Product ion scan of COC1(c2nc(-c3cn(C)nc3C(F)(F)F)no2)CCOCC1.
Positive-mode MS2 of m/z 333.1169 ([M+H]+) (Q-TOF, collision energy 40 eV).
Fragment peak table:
85.0655	100
203.0557	73
176.0449	58
223.0824	43
115.0760	42
203.0515	40
223.0762	37
203.0743	36
231.0657	24
231.0711	23
251.0738	20
171.0488	20
